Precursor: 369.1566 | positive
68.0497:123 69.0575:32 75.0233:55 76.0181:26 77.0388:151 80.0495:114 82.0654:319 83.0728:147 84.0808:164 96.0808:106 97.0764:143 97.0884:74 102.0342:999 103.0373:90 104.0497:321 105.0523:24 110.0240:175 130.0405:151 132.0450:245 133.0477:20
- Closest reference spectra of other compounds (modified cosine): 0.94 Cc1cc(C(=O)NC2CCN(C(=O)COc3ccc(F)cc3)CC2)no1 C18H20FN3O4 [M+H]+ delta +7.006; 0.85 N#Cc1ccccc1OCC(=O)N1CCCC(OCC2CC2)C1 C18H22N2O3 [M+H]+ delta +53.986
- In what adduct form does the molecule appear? [M+H]+
- Formula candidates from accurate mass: C16H21FN4O5 (-0.7 ppm), C13H25ClF4N2O3 (+0.9 ppm), C19H20N4O4 (+2.4 ppm), C18H25ClN2O4 (-2.6 ppm); 82 CHNOPSFCl formulas within 10 ppm
- Give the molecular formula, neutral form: C19H20N4O4
- Any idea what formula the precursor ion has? C19H21N4O4+
- Enter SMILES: Cc1cc(C(=O)NC2CCN(C(=O)COc3ccc(C#N)cc3)CC2)no1
- Instrument: Bruker timsTOF Pro 2
- CE: 60 eV
- CCS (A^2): 194.3
